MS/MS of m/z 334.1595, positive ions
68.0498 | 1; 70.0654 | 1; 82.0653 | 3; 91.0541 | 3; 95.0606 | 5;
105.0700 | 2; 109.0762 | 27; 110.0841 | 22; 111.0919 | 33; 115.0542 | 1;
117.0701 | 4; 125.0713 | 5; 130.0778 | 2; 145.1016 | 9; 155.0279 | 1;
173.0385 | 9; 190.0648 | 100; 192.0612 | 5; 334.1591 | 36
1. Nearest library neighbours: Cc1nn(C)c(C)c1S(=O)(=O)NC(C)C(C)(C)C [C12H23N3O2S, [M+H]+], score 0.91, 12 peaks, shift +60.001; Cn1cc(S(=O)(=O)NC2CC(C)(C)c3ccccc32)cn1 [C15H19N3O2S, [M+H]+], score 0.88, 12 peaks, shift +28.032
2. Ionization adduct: [M+H]+
3. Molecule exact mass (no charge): 333.1511
4. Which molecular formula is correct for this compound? C17H23N3O2S
5. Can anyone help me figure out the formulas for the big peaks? 145.1016 C11H13+, 111.0919 C6H11N2+, 110.0841 C6H10N2+, 109.0762 C6H9N2+, 95.0606 C5H7N2+
6. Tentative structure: Cc1nn(C)c(C)c1S(=O)(=O)NC1CC(C)(C)c2ccccc21
7. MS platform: Bruker timsTOF Pro 2
8. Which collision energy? 20/40/60 eV combined
9. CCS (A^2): 179.8
